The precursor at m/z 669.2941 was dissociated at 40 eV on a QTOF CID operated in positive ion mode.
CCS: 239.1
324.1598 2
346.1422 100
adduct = [2M+Na]+
formula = C20H21NO3
